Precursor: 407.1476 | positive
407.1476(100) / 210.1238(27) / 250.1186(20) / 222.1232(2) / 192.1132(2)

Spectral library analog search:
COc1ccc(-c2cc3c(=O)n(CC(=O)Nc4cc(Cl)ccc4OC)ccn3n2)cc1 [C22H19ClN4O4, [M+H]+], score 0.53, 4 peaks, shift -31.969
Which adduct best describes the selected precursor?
[M+H]+
Provide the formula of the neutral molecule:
C19H23ClN4O4
Note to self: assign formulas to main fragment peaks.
250.1186 C12H16N3O3+; 210.1238 C10H16N3O2+
Name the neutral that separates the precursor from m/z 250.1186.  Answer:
C7H8ClNO
Chemical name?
N-(3-CHLORO-4-METHOXYPHENYL)-2-[4-ETHYL-2-(MORPHOLIN-4-YL)-6-OXO-1,6-DIHYDROPYRIMIDIN-1-YL]ACETAMIDE
Structural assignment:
CCc1cc(=O)n(CC(=O)Nc2ccc(OC)c(Cl)c2)c(N2CCOCC2)n1
Instrument:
Orbitrap ID-X
CE:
NCE 20%
